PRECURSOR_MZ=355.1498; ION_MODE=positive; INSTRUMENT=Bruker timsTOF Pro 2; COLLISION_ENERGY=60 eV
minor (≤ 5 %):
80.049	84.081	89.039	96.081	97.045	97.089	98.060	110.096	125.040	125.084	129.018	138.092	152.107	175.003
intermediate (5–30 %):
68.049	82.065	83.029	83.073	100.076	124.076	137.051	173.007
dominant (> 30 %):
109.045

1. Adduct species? [M+H]+
2. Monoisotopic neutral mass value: 354.1413
3. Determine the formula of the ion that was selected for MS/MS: C17H24FN2O3S+
4. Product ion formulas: 173.007 C7H6FO2S+; 109.045 C7H6F+; 82.065 C5H8N+
5. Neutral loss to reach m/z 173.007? C10H18N2O
6. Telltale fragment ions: 109.045 = fluorobenzyl, 84.081 = tetrahydropyridinium (piperidine type)
7. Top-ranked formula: C17H23FN2O3S
8. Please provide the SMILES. Cc1cccc(F)c1S(=O)(=O)N1CCCC(N2CCCCC2=O)C1
